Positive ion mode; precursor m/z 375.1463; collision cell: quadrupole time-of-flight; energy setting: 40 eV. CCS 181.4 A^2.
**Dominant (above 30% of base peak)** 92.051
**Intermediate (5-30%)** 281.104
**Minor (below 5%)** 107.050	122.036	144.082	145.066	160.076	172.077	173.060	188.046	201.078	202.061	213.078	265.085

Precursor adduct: [M+H]+. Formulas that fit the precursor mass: C21H18N4O3 (+3.0 ppm), C18H22N4O3S (-6.0 ppm), C11H24FN4O7P (+6.3 ppm), C16H26F4OS2 (+7.8 ppm); 104 CHNOPSFCl formulas within 10 ppm. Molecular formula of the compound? C21H18N4O3. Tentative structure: O=C(Nc1ccn(Cc2cccnc2)n1)c1occc1COc1ccccc1.
